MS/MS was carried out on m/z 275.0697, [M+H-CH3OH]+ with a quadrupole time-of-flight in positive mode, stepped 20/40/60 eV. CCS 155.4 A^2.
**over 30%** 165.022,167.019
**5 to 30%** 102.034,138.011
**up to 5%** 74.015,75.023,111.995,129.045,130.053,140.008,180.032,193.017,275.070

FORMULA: C14H15ClN4O2
SMILES: n1oc(Cc2c[nH]c3nccc(Cl)c23)nc1C(C)(C)OC
NAME: 5-({4-chloro-1H-pyrrolo[2,3-b]pyridin-3-yl}methyl)-3-(2-methoxypropan-2-yl)-1,2,4-oxadiazole
